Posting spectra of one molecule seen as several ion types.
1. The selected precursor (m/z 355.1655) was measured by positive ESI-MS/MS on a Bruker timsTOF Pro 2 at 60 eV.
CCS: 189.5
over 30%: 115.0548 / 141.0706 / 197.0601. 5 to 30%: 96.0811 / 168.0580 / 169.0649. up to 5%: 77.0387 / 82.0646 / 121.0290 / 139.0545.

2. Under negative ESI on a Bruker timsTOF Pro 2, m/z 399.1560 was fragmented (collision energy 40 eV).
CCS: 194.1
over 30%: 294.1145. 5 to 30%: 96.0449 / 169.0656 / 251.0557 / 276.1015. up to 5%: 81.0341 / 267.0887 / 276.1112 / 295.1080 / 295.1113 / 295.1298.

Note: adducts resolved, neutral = 354.1582 from 355.1655 as [M+H]+; 354.1578 from 399.1560 as [M+HCOO]-.
- Which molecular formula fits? C20H22N2O4
- MS2 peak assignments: from the [M+H]+ precursor, 197.0601 C13H9O2+, 169.0649 C12H9O+, 168.0580 C12H8O+, 141.0706 C11H9+, 96.0811 C6H10N+
- Substance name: 2-[3-hydroxy-1-(4-phenoxybenzoyl)piperidin-3-yl]acetamide
- Identify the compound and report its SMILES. NC(=O)CC1(O)CCCN(C(=O)c2ccc(Oc3ccccc3)cc2)C1
